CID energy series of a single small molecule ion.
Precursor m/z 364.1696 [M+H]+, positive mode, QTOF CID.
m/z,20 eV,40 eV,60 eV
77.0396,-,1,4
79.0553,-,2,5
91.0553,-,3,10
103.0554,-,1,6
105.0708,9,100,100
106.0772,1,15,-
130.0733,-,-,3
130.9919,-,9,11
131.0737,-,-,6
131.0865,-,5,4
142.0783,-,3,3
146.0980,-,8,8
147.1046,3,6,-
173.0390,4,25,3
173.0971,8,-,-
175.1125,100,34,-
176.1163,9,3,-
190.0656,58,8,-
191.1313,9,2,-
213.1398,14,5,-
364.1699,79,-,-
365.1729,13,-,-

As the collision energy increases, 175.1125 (C12H15O+) gives way to 105.0708 (C8H9+) as the dominant ion.
Question: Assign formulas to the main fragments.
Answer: 175.1125 C12H15O+, 130.9919 C3H3N2O2S+, 105.0708 C8H9+
Question: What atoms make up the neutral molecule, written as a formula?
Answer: C18H25N3O3S
Question: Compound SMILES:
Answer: Cc1ccc(C2OCCCC2NS(=O)(=O)c2cn(C(C)C)cn2)cc1
